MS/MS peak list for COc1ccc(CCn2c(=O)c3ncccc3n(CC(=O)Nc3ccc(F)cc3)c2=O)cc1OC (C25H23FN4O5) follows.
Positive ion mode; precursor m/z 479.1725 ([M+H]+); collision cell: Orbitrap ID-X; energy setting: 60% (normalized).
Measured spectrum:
+++ (>30%): 150.0675, 165.0910 [C10H13O2+]. ++ (5-30%): 79.0540 [C6H7+], 103.0541 [C8H7+], 105.0697 [C8H9+], 133.0647 [C9H9O+], 134.0726, 135.0440 [C8H7O2+], 135.0804 [C9H11O+]. + (<5%): 91.0541 [C7H7+], 105.0446, 107.0490 [C7H7O+], 107.0602, 118.0412, 120.0569, 121.0647 [C8H9O+].
